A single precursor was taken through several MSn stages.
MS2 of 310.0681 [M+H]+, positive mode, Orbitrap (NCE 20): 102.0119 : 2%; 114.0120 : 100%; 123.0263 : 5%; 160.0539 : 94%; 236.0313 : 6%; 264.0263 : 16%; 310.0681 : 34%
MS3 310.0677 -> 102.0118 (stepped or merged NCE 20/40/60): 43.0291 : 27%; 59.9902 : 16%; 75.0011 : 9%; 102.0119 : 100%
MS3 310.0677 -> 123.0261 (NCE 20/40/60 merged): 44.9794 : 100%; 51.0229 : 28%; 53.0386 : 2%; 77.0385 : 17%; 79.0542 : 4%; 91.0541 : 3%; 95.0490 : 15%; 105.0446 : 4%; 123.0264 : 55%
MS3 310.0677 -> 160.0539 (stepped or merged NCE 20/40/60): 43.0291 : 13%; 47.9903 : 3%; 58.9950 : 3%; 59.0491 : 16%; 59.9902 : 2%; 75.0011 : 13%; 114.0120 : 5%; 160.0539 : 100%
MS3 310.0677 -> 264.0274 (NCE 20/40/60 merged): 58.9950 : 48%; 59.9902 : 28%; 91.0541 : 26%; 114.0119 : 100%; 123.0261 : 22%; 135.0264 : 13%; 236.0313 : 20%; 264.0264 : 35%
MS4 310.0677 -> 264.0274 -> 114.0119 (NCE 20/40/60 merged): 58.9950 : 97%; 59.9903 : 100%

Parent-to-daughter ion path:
C13H16N3O2S2+ -(C11H12O2S)-> C2H4N3S+
C13H16N3O2S2+ -(C6H9N3O2S)-> C7H7S+
C13H16N3O2S2+ -(C8H6OS)-> C5H10N3OS+
Formula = C13H15N3O2S2
Name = N-[5-(ethoxymethyl)-1,3,4-thiadiazol-2-yl]-2-(phenylthio)acetamide
Smiles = CCOCc1nnc(NC(=O)CSc2ccccc2)s1
